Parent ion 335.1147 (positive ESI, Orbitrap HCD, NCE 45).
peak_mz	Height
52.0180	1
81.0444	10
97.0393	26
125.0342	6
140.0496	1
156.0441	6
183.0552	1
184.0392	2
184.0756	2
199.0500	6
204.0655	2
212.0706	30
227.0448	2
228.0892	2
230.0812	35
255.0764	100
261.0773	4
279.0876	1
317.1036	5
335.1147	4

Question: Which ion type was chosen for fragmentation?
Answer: [M+H]+
Question: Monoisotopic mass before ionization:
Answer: 334.1066
Question: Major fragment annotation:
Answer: 255.0764 C14H11N2O3+; 212.0706 C13H10NO2+; 199.0500 C11H7N2O2+; 156.0441 C10H6NO+; 81.0444 C4H5N2+
Question: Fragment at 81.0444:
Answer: C4H5N2+
Question: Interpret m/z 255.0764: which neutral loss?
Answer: C4H4N2
Question: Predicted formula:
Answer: C18H14N4O3
Question: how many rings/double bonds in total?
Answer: 14
Question: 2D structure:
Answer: O=C(Nc1cccc(-c2ccc3c(c2)OCCO3)n1)c1cnccn1
